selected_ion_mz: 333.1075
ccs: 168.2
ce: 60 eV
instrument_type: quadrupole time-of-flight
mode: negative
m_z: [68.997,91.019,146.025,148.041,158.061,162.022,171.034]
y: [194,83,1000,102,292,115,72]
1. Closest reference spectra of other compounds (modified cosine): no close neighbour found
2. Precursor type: [M-H]-
3. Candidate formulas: C14H17F3N2O4 (+2.2 ppm), C19H23ClOS (-3.1 ppm), C10H22ClF2N4O2P (+3.2 ppm); 75 CHNOPSFCl formulas within 10 ppm
4. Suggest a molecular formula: C14H17F3N2O4
5. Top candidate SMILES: Cc1cc(C(=O)N2CCCC(O)(CC(N)=O)C2)c(C(F)(F)F)o1
